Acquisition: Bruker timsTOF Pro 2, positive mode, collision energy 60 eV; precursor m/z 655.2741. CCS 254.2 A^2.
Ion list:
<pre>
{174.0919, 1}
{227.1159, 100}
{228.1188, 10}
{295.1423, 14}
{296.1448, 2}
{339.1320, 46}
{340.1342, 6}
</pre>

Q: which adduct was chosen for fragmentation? [2M+Na]+
From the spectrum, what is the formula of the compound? C17H20N2O4
Main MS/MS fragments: 339.1320 C17H20N2NaO4+, 295.1423 C16H20N2NaO2+, 227.1159 C12H16N2NaO+
Predicted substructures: carboxylic acid, amide, lactam, benzene ring
Give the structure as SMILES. O=C1CCCN1Cc1ccccc1CNC(=O)C1(C(=O)O)CC1
